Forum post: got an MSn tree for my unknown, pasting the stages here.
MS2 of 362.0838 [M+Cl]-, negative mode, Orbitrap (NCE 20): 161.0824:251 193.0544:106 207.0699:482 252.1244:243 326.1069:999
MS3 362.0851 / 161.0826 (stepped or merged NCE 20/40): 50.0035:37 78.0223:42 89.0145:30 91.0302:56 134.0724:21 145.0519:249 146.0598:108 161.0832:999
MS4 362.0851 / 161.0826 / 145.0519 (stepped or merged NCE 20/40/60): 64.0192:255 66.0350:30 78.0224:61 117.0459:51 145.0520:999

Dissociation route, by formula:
C16H17ClN5OS-, minus C8H8ClNOS gives C8H9N4-, minus CH4 gives C7H5N4-
{"formula": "C16H17N5OS", "smiles": "CC(C)c1nnc2ccc(SCC(=O)Nc3ccccc3)nn12"}
